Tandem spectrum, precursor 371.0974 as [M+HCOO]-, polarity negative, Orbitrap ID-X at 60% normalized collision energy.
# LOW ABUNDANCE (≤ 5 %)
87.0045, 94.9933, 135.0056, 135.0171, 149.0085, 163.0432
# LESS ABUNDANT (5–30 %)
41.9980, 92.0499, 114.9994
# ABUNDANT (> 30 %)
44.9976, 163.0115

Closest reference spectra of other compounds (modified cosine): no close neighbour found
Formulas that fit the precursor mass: C14H13F3N4O2 (+0.4 ppm), C11H17ClF6N2 (+2.3 ppm), C8H19Cl2F3N6 (-2.6 ppm), C15H18O8 (-3.0 ppm), C19H18O3S (+4.7 ppm); 33 CHNOPSFCl formulas within 5 ppm
Composition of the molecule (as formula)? C14H13F3N4O2
Anything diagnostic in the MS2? 41.9980 = cyanate
Predicted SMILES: O=c1ccc(C(F)(F)F)nn1CCNC(=O)Nc1ccccc1
